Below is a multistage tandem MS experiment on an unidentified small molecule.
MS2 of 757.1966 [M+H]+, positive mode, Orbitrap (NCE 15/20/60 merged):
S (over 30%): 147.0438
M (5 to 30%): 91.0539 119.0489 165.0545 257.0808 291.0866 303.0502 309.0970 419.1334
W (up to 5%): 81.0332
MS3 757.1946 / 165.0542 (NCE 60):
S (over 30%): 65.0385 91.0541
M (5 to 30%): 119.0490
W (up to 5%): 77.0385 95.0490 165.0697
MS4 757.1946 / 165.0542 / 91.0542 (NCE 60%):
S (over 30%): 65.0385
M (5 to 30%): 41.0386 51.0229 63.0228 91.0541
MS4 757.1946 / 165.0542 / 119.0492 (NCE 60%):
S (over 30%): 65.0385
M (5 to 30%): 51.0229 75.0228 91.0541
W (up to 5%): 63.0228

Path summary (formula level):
C36H37O18+, minus C27H28O15 gives C9H9O3+, minus C2H2O3 gives C7H7+
C36H37O18+, minus C27H28O15 gives C9H9O3+, minus CH2O2 gives C8H7O+
formula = C36H36O18
name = Quercetin 3-O-[2''-O-(6'''-O-p-coumaroyl)-b-D-glucopyranosyl]-a-L-rhamnopyranoside
smiles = CC1OC(Oc2c(-c3ccc(O)c(O)c3)oc3cc(O)cc(O)c3c2=O)C(OC2OC(COC(=O)C=Cc3ccc(O)cc3)C(O)C(O)C2O)C(O)C1O
main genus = Ginkgo
